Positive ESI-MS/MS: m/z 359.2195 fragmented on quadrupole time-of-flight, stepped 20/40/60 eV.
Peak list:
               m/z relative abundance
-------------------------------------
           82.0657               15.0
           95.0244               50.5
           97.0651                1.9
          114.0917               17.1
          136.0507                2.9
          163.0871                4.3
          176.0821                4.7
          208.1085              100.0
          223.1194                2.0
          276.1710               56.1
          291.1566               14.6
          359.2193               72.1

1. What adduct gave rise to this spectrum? [M+H]+
2. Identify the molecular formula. C18H26N6O2
3. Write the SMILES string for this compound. COC1CC(Cn2ccc(N)n2)N(C(=O)c2ccnn2C2CCCC2)C1
